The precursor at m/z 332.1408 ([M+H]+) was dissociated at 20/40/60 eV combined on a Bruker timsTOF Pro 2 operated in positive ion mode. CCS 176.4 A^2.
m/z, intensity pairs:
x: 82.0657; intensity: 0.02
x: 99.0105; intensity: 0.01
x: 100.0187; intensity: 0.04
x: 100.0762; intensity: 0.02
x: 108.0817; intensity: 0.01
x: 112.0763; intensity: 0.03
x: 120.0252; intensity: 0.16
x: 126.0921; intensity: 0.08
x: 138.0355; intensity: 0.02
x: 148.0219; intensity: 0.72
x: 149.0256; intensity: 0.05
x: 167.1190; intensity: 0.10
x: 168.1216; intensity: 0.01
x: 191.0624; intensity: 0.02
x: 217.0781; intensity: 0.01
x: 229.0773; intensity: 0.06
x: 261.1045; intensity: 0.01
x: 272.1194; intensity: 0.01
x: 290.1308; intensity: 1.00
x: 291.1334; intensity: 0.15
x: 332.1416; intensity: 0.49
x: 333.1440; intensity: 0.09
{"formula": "C17H18FN3O3", "smiles": "CC(=O)N1CCOC2CCN(C(=O)c3ccc(F)c(C#N)c3)CC21"}
